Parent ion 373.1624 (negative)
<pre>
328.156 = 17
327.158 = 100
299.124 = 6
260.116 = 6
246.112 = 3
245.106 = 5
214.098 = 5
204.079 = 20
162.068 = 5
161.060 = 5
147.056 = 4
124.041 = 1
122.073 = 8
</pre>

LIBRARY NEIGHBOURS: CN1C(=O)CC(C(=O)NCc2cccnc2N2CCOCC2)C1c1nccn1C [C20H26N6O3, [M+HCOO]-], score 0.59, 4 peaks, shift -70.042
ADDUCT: [M+HCOO]-
NEUTRAL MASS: 328.1648
FORMULA: C16H20N6O2
FRAGMENTS: 327.158 C16H19N6O2-; 299.124 C14H15N6O2-; 260.116 C12H14N5O2-; 245.106 C12H13N4O2-; 214.098 C12H12N3O-; 204.079 C10H10N3O2-; 162.068 C8H8N3O-; 122.073 C6H8N3-
GROUPS: amide, lactam, imidazole, pyrazole
SMILES: C1C(=O)N(C)C(c2nccn2C)C1C(=O)N1CCCc2n[nH]cc21
INSTRUMENT: Bruker timsTOF Pro 2
COLLISION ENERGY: 40 eV
CCS: 181.4
